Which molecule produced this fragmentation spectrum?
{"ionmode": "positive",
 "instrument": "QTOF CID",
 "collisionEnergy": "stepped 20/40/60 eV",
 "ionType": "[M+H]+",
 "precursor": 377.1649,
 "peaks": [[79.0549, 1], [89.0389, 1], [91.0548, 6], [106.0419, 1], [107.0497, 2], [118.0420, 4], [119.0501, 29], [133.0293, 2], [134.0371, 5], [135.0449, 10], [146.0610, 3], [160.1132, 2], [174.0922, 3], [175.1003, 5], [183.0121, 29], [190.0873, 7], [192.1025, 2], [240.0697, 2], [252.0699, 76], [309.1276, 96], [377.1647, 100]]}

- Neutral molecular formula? C18H24N4O3S
- What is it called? N-[3-(1H-imidazol-1-yl)propyl]-2-methyl-5-(pyrrolidine-1-sulfonyl)benzamide
- Top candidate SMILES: Cc1ccc(S(=O)(=O)N2CCCC2)cc1C(=O)NCCCn1ccnc1
